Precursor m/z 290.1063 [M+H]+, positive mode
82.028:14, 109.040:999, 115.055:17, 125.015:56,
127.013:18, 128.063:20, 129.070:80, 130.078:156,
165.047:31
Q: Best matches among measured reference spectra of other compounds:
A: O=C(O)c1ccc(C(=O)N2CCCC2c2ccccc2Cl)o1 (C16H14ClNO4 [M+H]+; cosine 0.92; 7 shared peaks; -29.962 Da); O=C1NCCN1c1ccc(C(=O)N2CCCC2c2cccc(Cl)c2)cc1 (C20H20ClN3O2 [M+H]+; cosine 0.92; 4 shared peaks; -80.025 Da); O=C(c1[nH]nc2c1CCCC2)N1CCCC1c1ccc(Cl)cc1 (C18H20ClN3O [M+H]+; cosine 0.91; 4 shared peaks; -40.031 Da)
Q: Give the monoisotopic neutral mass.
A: 289.0982
Q: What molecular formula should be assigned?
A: C15H16ClN3O
Q: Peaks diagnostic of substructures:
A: 125.015 = chlorobenzyl
Q: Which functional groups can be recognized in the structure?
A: amide, benzene ring, pyrrolidine, pyrazole, aryl chloride
Q: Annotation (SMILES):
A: N1(C(=O)c2cnn(C)c2)CCCC1c1ccc(Cl)cc1
Q: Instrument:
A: Bruker timsTOF Pro 2
Q: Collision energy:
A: 40 eV
Q: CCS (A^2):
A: 165.2
